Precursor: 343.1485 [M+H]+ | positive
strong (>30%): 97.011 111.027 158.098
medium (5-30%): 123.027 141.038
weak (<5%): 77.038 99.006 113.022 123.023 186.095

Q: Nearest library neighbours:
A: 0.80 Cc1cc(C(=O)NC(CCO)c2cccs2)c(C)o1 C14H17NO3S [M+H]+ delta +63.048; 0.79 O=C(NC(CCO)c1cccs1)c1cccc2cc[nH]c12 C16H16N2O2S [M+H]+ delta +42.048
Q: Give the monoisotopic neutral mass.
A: 342.1402
Q: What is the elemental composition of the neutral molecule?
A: C19H22N2O2S
Q: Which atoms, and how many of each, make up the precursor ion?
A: C19H23N2O2S+
Q: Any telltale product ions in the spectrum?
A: 77.038 = phenyl
Q: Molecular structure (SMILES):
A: CCc1cccc2c(CC(=O)NC(CCO)c3cccs3)c[nH]c12
Q: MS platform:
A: Bruker timsTOF Pro 2
Q: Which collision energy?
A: 40 eV
Q: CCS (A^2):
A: 177.5
